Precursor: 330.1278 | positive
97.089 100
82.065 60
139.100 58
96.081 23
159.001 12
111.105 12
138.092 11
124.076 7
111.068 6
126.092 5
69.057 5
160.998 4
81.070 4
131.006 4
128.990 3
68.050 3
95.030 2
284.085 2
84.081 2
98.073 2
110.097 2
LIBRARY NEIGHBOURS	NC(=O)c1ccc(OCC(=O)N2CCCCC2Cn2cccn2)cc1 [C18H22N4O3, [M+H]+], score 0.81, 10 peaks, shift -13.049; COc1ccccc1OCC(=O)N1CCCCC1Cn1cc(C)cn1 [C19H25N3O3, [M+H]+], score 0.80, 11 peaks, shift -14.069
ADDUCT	[M+H]+
CANDIDATE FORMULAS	C10H19N9S2 (+0.1 ppm), C16H21ClFNO3 (+3.4 ppm), C13H23Cl2F2N3 (-9.7 ppm); 54 CHNOPSFCl formulas within 10 ppm
FORMULA	C16H21ClFNO3
SMILES	CCOCC1CCCCN1C(=O)COc1ccc(F)c(Cl)c1
INSTRUMENT	Bruker timsTOF Pro 2
COLLISION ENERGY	40 eV
CCS	175.8
